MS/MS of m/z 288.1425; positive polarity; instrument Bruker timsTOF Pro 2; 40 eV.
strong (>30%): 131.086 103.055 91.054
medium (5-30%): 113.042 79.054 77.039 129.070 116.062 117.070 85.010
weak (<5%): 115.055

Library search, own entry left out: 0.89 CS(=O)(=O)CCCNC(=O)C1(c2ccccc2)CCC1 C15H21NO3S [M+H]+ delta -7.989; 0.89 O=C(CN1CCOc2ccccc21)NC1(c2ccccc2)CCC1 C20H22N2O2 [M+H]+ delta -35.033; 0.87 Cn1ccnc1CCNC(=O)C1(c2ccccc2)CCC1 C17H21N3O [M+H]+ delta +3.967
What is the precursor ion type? [M+H-H2O]+
Q: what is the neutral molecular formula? C17H23NO2S
Which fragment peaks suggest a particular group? 77.039 = phenyl
Structure, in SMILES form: O=C(NCC1(O)CCSCC1)C1(c2ccccc2)CCC1
